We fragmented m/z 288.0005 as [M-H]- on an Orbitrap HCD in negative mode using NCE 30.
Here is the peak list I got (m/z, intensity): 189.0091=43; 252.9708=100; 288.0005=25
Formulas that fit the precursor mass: C7H7ClF3N3O4 (+0.2 ppm), C11HF6N3 (+1.1 ppm), C7H9F2NO7S (+3.5 ppm), C10H9ClFN3O2S (-3.6 ppm); 25 CHNOPSFCl formulas within 5 ppm. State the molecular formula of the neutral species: C10H9ClFN3O2S. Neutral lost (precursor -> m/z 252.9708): CH4F. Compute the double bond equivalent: 7. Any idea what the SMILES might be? Cn1ccc(NS(=O)(=O)c2cccc(Cl)c2F)n1.
